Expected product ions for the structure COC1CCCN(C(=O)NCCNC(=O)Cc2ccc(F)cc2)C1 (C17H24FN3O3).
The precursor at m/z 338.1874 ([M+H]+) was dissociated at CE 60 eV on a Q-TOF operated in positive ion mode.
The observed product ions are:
strong (>30%): 84.0814 87.0557 109.0454
medium (5-30%): 70.0658 82.0655 83.0299
weak (<5%): 67.0549 68.0499 97.0652 110.0604 116.1078 125.0720 142.0868 179.0970
